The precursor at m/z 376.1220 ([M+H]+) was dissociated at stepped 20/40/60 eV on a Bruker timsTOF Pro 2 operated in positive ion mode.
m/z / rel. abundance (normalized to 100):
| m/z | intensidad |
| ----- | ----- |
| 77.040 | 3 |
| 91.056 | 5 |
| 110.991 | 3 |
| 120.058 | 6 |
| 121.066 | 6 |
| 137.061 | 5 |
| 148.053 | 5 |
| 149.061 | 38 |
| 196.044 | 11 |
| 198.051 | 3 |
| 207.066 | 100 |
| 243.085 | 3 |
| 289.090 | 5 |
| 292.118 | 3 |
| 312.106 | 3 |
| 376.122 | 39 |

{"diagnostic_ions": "77.040 = phenyl", "formula": "C19H21NO5S", "smiles": "Cc1cc(C(=O)N2CCOC(c3ccsc3)C2)cc(C)c1OCC(=O)O"}
